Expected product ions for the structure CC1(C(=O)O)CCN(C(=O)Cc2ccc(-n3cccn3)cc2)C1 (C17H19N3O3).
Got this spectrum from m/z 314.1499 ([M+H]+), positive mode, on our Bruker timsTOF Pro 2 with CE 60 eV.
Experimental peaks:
| m/z (Th) | Intensity | annotation |
| ---: | ---: | ---: |
| 67.054 | 0.03 | C5H7+ |
| 77.039 | 0.14 | C6H5+ |
| 82.065 | 0.06 | C5H8N+ |
| 84.081 | 0.47 | C5H10N+ |
| 89.038 | 0.11 | C7H5+ |
| 90.047 | 0.16 | C7H6+ |
| 103.054 | 0.37 | C8H7+ |
| 104.050 | 0.03 | C7H6N+ |
| 106.065 | 0.04 | C7H8N+ |
| 117.057 | 0.05 | C8H7N+ |
| 127.055 | 0.22 |  |
| 128.062 | 0.47 |  |
| 130.066 | 0.75 | C9H8N+ |
| 142.053 | 0.06 | C9H6N2+ |
| 156.068 | 0.06 | C10H8N2+ |
| 157.077 | 1.00 | C10H9N2+ |
